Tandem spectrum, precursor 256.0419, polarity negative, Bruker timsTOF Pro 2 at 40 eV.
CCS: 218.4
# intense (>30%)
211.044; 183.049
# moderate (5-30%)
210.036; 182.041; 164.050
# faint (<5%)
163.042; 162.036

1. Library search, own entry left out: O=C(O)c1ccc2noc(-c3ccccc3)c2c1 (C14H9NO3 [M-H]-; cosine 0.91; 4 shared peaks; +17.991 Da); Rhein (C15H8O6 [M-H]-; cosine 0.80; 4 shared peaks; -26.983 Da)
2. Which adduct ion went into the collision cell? [M-H]-
3. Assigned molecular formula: C14H8FNO3
4. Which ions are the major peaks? 211.044 C13H6FNO-; 210.036 C13H5FNO-; 183.049 C12H6FN-; 182.041 C12H5FN-; 164.050 C12H6N-
5. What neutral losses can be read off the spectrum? CH2O2 (formic acid (or H2O + CO)) to 210.036
6. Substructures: carboxylic acid, benzene ring, aryl fluoride
7. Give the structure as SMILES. O=C(O)c1ccc2noc(-c3ccc(F)cc3)c2c1
